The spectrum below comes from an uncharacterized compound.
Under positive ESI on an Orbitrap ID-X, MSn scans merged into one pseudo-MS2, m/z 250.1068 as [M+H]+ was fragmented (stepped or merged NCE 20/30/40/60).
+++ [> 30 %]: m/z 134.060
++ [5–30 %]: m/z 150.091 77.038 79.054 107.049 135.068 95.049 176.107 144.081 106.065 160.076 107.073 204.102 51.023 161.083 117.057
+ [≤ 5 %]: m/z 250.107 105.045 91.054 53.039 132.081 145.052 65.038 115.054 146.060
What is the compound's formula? C13H15NO4. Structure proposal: C1C(=O)N(c2cc(C)ccc2OC)CC1C(=O)O. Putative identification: 1-(2-methoxy-5-methylphenyl)-5-oxopyrrolidine-3-carboxylic acid.
